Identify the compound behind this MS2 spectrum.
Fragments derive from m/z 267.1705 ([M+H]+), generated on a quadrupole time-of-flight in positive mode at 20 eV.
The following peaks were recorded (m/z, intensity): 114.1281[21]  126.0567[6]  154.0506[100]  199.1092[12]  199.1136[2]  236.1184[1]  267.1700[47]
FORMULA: C14H22N2O3
SMILES: CCN(C(=O)CCN1C(=O)CCC1=O)C1CCCC1
